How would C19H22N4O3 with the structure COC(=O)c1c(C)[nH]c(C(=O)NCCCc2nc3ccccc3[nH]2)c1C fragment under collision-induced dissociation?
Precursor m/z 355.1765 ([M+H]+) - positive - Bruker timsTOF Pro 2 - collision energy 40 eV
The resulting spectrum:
Peak: 159.093 / 1000 C10H11N2+
Peak: 180.066 / 305 C9H10NO3+
Peak: 202.098 / 194 C11H12N3O+
Peak: 176.119 / 159 C10H14N3+
Peak: 148.040 / 32 C8H6NO2+
Peak: 120.045 / 29 C7H6NO+
Collision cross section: 193.9
